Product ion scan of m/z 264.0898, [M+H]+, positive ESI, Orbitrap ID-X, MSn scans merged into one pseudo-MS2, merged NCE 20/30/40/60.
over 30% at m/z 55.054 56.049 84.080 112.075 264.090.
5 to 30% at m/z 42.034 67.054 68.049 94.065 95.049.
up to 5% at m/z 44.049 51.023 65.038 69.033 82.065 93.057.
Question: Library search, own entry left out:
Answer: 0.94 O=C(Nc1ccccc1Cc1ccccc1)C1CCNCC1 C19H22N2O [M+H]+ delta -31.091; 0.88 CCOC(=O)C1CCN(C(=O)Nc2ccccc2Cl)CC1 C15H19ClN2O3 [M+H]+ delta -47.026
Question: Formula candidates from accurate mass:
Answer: C13H14ClN3O (-0.1 ppm), C11H10FN5O2 (+2.5 ppm), C9H15FN3O3P (-3.7 ppm), C8H14ClF4N3 (+4.9 ppm); 12 CHNOPSFCl formulas within 5 ppm
Question: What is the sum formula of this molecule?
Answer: C13H14ClN3O
Question: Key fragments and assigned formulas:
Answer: 84.080 C5H10N+, 56.049 C3H6N+, 55.054 C4H7+
Question: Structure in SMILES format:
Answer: Clc1ccc(-c2noc(C3CCNCC3)n2)cc1
